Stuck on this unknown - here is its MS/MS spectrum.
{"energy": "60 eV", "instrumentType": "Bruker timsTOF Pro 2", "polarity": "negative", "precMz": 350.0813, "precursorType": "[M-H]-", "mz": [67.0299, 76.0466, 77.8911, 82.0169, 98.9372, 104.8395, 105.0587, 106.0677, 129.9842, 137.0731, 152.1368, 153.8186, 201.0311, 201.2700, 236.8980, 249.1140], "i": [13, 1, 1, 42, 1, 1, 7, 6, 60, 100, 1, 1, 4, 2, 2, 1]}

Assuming [M-H]-, subtracting the adduct gives 350.0813 + 1.0073 = 351.0886 Da for the neutral.
101 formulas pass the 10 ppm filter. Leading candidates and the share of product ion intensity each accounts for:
C17H14N5O2P +0.2 ppm, 96%
C13H19F2N3O2S2 -0.3 ppm, 96%
C15H17N3O5S -0.9 ppm, 95%
Coverage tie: C15H17N3O5S and C17H14N5O2P. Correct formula C15H17N3O5S, mass error -0.9 ppm, RDBE 9.
Annotated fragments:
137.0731 C7H9N2O-, loss of C8H7NO4S
129.9842 C3H2N2O2S-, loss of C12H14NO3
106.0677 C7H8N-, loss of C8H8N2O5S
105.0587 C7H7N-, loss of C8H9N2O5S
67.0299 C3H3N2-, loss of C12H13NO5S
Bond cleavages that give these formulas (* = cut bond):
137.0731 *c1cnn(C2CCOC2)c1
129.9842 *n1cc(S(*)(=O)=O)cn1
106.0677 *Nc1ccc(C)c(*)c1
105.0587 *Nc1ccc(C)c(*)c1
Match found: C15H17N3O5S / Cc1ccc(NS(=O)(=O)c2cnn(C3CCOC3)c2)cc1C(=O)O
